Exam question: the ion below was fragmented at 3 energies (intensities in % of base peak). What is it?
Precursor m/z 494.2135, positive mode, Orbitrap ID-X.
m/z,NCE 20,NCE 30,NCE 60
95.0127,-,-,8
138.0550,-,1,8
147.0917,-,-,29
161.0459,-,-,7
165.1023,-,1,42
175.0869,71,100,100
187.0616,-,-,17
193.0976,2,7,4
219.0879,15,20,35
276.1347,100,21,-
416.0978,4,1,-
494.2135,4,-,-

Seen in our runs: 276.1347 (C14H18N3O3+) tops the low-energy scan, 175.0869 (C10H11N2O+) tops the high-energy scan.
Adduct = [M+H]+
Fragments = 276.1347 C14H18N3O3+, 219.0879 C10H11N4O2+, 187.0616 C9H7N4O+, 175.0869 C10H11N2O+, 165.1023 C9H13N2O+, 147.0917 C9H11N2+
Formula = C24H27N7O5
Name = FGFR4-IN-1
Smiles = COCCNc1cc(NC(=O)N2CCCc3cc(CN4CCOCC4=O)c(C=O)nc32)ncc1C#N
